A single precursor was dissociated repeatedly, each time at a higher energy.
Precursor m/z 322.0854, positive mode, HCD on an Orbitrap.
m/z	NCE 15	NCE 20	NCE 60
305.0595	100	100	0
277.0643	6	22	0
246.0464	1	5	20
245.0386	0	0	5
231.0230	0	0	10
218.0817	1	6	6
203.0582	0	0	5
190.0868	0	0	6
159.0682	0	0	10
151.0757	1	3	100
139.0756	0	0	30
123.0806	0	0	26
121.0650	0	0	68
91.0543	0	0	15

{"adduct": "[M+H]+", "fragments": "305.0595 C14H13N2O4S+; 277.0643 C13H13N2O3S+; 246.0464 C12H10N2O2S+; 231.0230 C11H7N2O2S+; 139.0756 C8H11O2+; 121.0650 C8H9O+; 91.0543 C7H7+", "formula": "C14H15N3O4S", "class": "Pyrimidines and pyrimidine derivatives", "smiles": "C(C(N)=O)n1c(-c2cc(OC)ccc2OC)cc(=O)[nH]c1=S"}
